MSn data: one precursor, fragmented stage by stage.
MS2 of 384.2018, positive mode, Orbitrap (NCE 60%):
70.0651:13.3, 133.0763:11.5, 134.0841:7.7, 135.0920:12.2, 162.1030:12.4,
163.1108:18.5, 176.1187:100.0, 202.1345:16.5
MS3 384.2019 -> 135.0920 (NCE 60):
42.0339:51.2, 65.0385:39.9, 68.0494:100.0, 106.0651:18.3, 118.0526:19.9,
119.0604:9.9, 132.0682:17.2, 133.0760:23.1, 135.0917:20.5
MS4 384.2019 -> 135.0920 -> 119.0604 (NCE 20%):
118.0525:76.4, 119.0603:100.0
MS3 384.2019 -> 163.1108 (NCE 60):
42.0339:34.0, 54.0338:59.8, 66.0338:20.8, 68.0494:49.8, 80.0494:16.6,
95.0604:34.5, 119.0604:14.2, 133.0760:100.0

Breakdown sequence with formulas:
C18H25F3N5O+ -(C10H14F3N3O)-> C8H11N2+ -(CH4)-> C7H7N2+
Adduct: [M+H]+
Formula: C18H24F3N5O
Smiles: Cc1cc(N2CCN(C3CCN(CC(F)(F)F)C3=O)CC2)nc(C2CC2)n1
Name: 3-[4-(2-cyclopropyl-6-methylpyrimidin-4-yl)piperazin-1-yl]-1-(2,2,2-trifluoroethyl)pyrrolidin-2-one
